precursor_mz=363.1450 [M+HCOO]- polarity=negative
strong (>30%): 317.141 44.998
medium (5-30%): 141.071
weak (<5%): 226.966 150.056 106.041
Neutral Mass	318.1481
Formula	C19H18N4O
Smiles	O=C(Cc1cccc2ccccc12)NCCn1ccn2nccc12
Instrument	Orbitrap ID-X
Collision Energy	15% (normalized)
